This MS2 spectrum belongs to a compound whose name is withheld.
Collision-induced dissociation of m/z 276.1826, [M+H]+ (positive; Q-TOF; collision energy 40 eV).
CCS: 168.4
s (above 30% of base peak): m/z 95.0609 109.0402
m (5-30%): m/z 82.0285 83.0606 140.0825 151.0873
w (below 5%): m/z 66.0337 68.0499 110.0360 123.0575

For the [M+H]+ case the neutral comes to 276.1826 - 1.0073 = 275.1753 Da.
Got 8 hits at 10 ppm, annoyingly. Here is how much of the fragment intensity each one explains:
C11H22FN5O2 -1.6 ppm, 61%
C14H21N5O +2.6 ppm, 99%
C12H26N3O2P -3.4 ppm, 54%
Best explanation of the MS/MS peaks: C14H21N5O (+2.6 ppm, RDBE 7).
Diagnostic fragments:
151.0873 C8H11N2O+, loss of C6H11N3
140.0825 C6H10N3O+, loss of C8H12N2
109.0402 C5H5N2O+, loss of C9H17N3
95.0609 C5H7N2+, loss of C9H15N3O
83.0606 C4H7N2+, loss of C10H15N3O
Compound: Cc1n[nH]cc1CN(C)C(=O)c1cnn(C(C)C)c1C; Formula: C14H21N5O
